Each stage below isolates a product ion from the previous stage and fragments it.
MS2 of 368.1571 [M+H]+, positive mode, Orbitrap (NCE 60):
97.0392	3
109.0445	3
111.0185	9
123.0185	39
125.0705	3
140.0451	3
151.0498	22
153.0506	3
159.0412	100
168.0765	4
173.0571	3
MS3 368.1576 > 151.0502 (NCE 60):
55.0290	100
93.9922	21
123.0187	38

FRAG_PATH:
C18H21F3N3O2+ -(C11H14F3N)-> C7H7N2O2+
formula: C18H20F3N3O2
smiles: CC(C)C(NC(=O)c1cnn2c1OCCC2)c1cccc(C(F)(F)F)c1
